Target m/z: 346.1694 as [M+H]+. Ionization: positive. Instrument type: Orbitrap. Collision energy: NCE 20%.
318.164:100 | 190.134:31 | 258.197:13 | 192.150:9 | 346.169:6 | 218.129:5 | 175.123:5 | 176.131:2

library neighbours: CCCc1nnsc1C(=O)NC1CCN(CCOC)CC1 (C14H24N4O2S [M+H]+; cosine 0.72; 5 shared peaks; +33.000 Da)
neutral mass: 345.1623
formula: C17H23N5OS
fragments: 218.129 C12H16N3O+; 192.150 C11H18N3+; 190.134 C11H16N3+
smiles: CCCc1nnsc1C(=O)NCC1CCN(c2ccncc2)CC1
